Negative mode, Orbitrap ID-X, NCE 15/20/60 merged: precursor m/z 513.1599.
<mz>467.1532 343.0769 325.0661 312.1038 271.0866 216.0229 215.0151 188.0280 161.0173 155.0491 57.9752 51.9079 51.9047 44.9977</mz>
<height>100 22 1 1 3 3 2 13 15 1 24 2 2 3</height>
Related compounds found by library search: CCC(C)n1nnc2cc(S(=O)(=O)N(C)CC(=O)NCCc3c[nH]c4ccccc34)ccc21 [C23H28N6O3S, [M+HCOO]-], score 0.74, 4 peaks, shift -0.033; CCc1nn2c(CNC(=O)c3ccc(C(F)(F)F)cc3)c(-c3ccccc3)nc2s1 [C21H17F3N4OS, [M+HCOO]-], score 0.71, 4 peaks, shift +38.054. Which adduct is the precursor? [M+HCOO]-. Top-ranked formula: C27H24N4O2S. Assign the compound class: Benzenoids > Naphthalenes > Naphthalenecarboxylic acids and derivatives. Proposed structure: O=C(Nc1ccccc1-c1cn2c(CN3CCC(O)C3)csc2n1)c1ccc2ccccc2c1.
